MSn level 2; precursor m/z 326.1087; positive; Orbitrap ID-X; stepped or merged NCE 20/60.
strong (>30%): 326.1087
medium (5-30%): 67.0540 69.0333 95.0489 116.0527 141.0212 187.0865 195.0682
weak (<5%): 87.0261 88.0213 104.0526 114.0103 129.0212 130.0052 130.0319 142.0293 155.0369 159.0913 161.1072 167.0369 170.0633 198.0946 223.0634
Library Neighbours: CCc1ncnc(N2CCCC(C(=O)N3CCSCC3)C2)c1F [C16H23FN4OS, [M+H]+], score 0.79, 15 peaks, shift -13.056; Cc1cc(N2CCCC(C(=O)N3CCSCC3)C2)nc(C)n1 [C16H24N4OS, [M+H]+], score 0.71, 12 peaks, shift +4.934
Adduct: [M+H]+
Candidate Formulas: C15H20ClN3OS (-0.4 ppm), C9H19ClF3N3O4 (-0.6 ppm), C13H16FN5O2S (+1.7 ppm), C17H21Cl2NO (+4.3 ppm); 27 CHNOPSFCl formulas within 5 ppm
Formula: C15H20ClN3OS
Fragments: 195.0682 C10H12ClN2+; 116.0527 C5H10NS+; 67.0540 C5H7+
Smiles: O=C(C1CCCN(c2ccncc2Cl)C1)N1CCSCC1
Name: 4-[1-(3-chloropyridin-4-yl)piperidine-3-carbonyl]thiomorpholine
